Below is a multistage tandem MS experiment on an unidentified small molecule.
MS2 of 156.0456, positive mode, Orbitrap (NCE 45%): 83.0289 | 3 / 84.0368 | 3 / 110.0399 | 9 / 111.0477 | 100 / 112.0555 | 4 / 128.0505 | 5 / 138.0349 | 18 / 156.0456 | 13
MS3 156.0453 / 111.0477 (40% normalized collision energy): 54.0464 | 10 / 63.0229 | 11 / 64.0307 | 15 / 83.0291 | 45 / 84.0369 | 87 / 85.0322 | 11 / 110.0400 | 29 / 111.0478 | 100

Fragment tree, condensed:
C7H7FNO2+, minus CHO2 gives C6H6FN+
Adduct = [M+H]+
Formula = C7H6FNO2
Smiles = O=C(O)Cc1cncc(F)c1
Name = 2-(5-Fluoropyridin-3-yl)acetic acid
